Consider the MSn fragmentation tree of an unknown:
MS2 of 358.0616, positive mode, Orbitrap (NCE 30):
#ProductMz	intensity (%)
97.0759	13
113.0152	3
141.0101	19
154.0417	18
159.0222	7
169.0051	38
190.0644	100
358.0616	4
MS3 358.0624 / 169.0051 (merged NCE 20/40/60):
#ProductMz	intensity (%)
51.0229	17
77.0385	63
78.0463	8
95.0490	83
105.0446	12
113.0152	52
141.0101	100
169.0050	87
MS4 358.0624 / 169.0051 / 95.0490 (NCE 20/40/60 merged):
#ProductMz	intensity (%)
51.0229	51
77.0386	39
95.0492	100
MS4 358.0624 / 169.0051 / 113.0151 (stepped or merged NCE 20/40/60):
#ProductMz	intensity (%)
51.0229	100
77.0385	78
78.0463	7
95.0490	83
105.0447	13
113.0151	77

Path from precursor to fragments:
C14H17ClN3O4S+, minus C6H11N3O2S gives C8H6ClO2+, minus C2O2 gives C6H6Cl+
Which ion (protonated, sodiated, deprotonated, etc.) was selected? [M+H]+. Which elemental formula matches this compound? C14H16ClN3O4S. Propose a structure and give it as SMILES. Cc1cnn(C)c1S(=O)(=O)N(C)C(C(=O)O)c1ccccc1Cl.
